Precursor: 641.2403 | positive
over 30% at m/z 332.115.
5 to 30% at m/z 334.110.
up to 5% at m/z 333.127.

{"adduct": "[2M+Na]+", "neutral_mass": "309.1259", "formula": "C13H19N5O2S", "fragments": "332.115 C13H19N5NaO2S+", "instrument": "Bruker timsTOF Pro 2", "collision_energy": "40 eV", "ccs": "250.3"}
